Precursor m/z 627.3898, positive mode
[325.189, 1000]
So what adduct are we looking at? [2M+Na]+. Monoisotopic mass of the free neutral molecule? 302.1994. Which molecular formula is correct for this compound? C18H26N2O2. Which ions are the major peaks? 325.189 C18H26N2NaO2+. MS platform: Bruker timsTOF Pro 2. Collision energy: 60 eV. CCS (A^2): 251.2.
